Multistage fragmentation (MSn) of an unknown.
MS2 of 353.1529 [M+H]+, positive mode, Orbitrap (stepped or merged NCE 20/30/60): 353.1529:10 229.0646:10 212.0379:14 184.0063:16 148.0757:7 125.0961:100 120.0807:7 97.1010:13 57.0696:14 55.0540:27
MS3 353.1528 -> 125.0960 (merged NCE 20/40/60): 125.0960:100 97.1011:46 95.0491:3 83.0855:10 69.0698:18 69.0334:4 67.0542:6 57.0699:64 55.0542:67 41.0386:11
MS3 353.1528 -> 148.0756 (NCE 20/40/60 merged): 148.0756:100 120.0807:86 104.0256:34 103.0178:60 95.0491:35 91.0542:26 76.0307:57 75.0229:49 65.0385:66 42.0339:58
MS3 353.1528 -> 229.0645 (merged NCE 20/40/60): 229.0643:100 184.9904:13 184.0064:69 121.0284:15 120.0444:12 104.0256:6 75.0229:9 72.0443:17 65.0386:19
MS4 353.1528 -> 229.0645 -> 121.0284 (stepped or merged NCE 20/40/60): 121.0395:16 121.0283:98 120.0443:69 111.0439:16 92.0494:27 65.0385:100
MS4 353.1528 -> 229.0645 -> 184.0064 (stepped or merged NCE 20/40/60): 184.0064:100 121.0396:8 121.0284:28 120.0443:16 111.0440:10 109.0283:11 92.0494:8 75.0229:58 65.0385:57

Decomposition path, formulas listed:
C17H25N2O4S+ -(C9H12N2O3S)-> C8H13O+
C17H25N2O4S+ -(C8H15NO3S)-> C9H10NO+
Write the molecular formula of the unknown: C17H24N2O4S. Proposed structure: CN(C)C(=O)c1ccc(S(=O)(=O)NC(=O)C2C(C)(C)C2(C)C)cc1.
